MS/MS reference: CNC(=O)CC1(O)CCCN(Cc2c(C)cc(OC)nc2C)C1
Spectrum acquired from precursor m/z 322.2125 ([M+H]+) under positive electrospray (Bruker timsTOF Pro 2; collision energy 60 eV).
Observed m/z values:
strong (>30%): 122.0969 [C8H12N+] 107.0734 [C7H9N+] 150.0919 [C9H12NO+] 106.0656 [C7H8N+]
medium (5-30%): 77.0395 [C6H5+] 79.0551 [C6H7+] 91.0548 [C7H7+] 81.0707 [C6H9+] 93.0704 [C7H9+] 121.0890 [C8H11N+] 94.0655 [C6H8N+] 121.0653 [C8H9O+] 120.0813 [C8H10N+] 135.0687 [C8H9NO+] 80.0506 [C5H6N+]
weak (<5%): 81.0583 [C5H7N+]
